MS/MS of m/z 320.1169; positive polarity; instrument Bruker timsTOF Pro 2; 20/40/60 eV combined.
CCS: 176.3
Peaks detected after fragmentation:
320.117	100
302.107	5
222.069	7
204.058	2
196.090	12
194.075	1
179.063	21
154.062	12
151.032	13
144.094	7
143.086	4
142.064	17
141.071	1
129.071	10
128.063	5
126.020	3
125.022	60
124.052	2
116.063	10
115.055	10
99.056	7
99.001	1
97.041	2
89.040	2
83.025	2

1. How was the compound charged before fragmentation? [M+H]+
2. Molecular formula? C16H18ClN3O2
3. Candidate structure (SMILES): Cc1nnc(CC(=O)N2CCCCC2c2cccc(Cl)c2)o1
